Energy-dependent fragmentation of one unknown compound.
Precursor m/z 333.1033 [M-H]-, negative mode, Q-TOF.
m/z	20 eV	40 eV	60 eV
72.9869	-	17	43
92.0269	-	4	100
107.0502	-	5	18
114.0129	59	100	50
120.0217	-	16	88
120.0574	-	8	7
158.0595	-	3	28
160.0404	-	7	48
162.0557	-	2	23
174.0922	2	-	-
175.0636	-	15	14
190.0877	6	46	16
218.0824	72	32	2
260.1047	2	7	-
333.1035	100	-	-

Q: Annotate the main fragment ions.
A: 218.0824 C12H12NO3-; 190.0877 C11H12NO2-; 162.0557 C9H8NO2-; 160.0404 C9H6NO2-; 114.0129 C3H4N3S-; 107.0502 C7H7O-
Q: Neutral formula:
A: C15H18N4O3S
Q: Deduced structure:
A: COc1ccc(C(=O)NCCCC(=O)Nc2nnc(C)s2)cc1
Q: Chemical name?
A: 4-[(4-methoxyphenyl)formamido]-N-(5-methyl-1,3,4-thiadiazol-2-yl)butanamide
